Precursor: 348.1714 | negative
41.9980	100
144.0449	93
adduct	[M-H]-
formula	C21H23N3O2
fragments	144.0449 C9H6NO-, 41.9980 CNO-
name	3-[(2-oxo-2,3-dihydro-1H-indol-5-yl)methyl]-1-{6,7,8,9-tetrahydro-5H-benzo[7]annulen-5-yl}urea
smiles	O=C1Cc2cc(CNC(=O)NC3CCCCc4ccccc43)ccc2N1
instrument	Orbitrap ID-X
collision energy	NCE 60%
